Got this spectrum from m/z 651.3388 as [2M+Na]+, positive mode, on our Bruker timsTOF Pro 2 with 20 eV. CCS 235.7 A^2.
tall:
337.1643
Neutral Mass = 314.1743
Formula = C17H22N4O2
Fragments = 337.1643 C17H22N4NaO2+
Rdbe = 9
